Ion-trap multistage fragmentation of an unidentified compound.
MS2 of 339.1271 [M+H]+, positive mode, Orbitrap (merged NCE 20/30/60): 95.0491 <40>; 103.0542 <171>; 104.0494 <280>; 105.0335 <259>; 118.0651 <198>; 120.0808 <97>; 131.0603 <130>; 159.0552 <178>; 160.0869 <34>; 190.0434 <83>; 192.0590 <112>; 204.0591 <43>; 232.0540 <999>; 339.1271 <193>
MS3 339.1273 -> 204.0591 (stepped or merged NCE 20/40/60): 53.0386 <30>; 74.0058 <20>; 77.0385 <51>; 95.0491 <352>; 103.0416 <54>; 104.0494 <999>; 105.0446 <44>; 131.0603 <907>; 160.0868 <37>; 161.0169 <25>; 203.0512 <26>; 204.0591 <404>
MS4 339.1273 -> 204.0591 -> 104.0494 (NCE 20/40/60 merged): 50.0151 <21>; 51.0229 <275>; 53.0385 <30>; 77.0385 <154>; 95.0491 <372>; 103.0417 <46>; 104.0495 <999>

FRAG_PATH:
C18H19N4OS+ -(C8H9NO)-> C10H10N3S+ -(C3H4N2S)-> C7H6N+
FORMULA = C18H18N4OS
SMILES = Cc1ccc(NC(=O)CSc2nnc(-c3ccccc3)n2C)cc1
